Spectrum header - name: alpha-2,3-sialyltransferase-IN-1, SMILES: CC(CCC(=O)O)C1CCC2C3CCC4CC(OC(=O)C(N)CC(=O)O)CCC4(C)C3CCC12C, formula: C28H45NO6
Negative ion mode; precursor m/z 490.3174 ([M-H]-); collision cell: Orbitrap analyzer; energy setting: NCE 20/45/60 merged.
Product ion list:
[490.3158, 100][C28H44NO6-] [114.0191, 77][C4H4NO3-] [375.2888, 41][C24H39O3-] [71.0133, 40][C3H3O2-] [72.0085, 13][C2H2NO2-] [70.0293, 10][C3H4NO-] [86.0241, 2][C3H4NO2-]
